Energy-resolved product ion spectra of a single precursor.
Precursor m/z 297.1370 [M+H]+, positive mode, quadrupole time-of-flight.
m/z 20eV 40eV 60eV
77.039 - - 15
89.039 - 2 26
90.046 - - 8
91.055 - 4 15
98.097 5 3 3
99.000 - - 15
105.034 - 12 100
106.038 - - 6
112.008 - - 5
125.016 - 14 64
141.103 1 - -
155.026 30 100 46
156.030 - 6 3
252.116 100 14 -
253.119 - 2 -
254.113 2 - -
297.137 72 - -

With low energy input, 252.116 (C14H19ClNO+) is the prominent product ion; with high energy input, 105.034 (C7H5O+) is.
{"formula": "C15H21ClN2O2", "smiles": "COc1cccc(CN2CCCCC2(C)C(N)=O)c1Cl"}
